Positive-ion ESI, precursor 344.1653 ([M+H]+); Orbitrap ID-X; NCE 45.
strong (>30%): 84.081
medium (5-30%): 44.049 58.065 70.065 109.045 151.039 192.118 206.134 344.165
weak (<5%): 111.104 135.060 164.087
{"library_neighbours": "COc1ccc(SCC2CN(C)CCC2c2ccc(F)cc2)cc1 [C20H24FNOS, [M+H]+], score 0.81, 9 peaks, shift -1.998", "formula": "C20H22FNO3", "diagnostic_ions": "109.045 = fluorobenzyl, 84.081 = tetrahydropyridinium (piperidine type)", "groups": "tertiary amine; benzene ring; piperidine; aryl fluoride", "smiles": "C1(c2ccc(F)cc2)CCN(C)CC1COc1ccc2c(c1)OCO2", "name": "N-Methylparoxetine"}
